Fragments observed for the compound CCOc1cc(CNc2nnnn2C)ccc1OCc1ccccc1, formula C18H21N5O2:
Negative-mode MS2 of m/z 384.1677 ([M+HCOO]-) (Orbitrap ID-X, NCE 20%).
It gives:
**+++ over 30%** 44.998, 338.161 [C18H20N5O2-]
**++ 5 to 30%** 42.009, 247.106
**+ up to 5%** 246.099 [C11H12N5O2-]
